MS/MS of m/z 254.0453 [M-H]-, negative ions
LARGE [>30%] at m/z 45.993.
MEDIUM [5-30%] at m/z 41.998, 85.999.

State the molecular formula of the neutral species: C9H10ClN5O2. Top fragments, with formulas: 85.999 CN3O2-, 45.993 NO2-. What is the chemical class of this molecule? Guanidines. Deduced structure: O=[N+]([O-])NC1=NCCN1Cc1ccc(Cl)nc1. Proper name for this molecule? Imidacloprid. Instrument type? Orbitrap ID-X. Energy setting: NCE 60%.
